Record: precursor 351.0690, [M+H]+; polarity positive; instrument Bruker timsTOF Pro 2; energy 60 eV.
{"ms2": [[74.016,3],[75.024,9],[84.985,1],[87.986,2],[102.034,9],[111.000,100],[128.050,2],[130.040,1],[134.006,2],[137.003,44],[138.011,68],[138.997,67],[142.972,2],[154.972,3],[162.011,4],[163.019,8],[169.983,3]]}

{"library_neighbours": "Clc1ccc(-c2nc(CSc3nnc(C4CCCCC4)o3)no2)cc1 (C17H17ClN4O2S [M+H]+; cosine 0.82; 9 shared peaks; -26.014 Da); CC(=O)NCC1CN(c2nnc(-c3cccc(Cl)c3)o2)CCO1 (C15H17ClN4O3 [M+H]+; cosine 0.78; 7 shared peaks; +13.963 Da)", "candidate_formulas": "C9H10F3N8O2P (+0.2 ppm), C15H15ClN4O2S (+3.7 ppm), C9H15F4N4O2PS (+7.9 ppm), C12H15FN2O7S (+9.5 ppm); 133 CHNOPSFCl formulas within 10 ppm", "formula": "C15H15ClN4O2S", "fragments": "138.997 C5H3N2OS+, 111.000 C6H4Cl+, 75.024 C6H3+", "rdbe": "10", "smiles": "CC(C)(C)c1nnc(SCc2noc(-c3ccc(Cl)cc3)n2)o1", "name": "3-{[(5-tert-butyl-1,3,4-oxadiazol-2-yl)sulfanyl]methyl}-5-(4-chlorophenyl)-1,2,4-oxadiazole"}
